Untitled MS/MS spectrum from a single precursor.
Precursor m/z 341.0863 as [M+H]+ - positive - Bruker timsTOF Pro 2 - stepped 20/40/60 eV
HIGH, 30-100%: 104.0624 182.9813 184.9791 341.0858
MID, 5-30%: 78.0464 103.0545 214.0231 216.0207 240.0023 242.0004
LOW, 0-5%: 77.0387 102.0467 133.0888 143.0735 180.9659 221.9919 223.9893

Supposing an [M+H]+ ion, M works out to 341.0863 - 1.0073 = 340.0790 Da.
Allowing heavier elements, C15H21BrN2O2 fits at +1.1 ppm (RDBE 6).
Which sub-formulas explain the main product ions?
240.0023 C10H11BrNO+, loss of C5H11NO
182.9813 C8H8Br+, loss of C7H14N2O2
104.0624 C8H8+, loss of C7H14BrN2O2
103.0545 C8H7+, loss of C7H15BrN2O2
78.0464 C6H6+, loss of C9H16BrN2O2
Structural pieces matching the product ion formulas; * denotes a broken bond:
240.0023 *C(=O)N(C)CCc1ccc(Br)cc1
182.9813 *CCc1ccc(Br)cc1
104.0624 *CCc1ccc(*)cc1
103.0545 *CCc1ccc(*)cc1
The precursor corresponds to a C15H21BrN2O2 species with structure CN(CCc1ccc(Br)cc1)C(=O)NCC1CCOC1.
